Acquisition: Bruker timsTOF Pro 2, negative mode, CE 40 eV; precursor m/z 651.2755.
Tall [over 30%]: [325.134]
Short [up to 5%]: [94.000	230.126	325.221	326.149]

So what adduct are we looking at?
[2M-H]-
Candidate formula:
C14H22N4O3S
Annotate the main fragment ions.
325.134 C14H21N4O3S-
Write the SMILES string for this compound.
CS(=O)(=O)NCC1CCN(C(=O)c2n[nH]c3c2CCC3)CC1
Chemical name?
N-[(1-{1H,4H,5H,6H-cyclopenta[c]pyrazole-3-carbonyl}piperidin-4-yl)methyl]methanesulfonamide
